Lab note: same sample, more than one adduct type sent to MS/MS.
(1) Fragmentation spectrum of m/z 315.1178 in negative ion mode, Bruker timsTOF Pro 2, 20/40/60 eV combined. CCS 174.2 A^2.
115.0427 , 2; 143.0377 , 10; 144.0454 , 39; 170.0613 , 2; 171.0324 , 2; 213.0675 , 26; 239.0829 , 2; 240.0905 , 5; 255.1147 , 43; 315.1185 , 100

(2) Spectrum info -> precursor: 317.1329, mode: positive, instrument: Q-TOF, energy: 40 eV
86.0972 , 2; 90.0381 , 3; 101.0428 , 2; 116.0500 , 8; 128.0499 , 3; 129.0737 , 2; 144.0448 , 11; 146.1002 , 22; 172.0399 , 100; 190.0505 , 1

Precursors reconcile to 316.1251 from 315.1178 as [M-H]-; 316.1256 from 317.1329 as [M+H]+.
So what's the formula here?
C17H20N2O2S
Assigned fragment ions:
from the [M-H]- precursor, 255.1147 C15H15N2O2-; 240.0905 C14H12N2O2-; 213.0675 C12H9N2O2-; 144.0454 C9H6NO-; 143.0377 C9H5NO-
What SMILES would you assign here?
CC(C)C1CN(C(=O)c2c[nH]c3ccccc3c2=O)CCS1
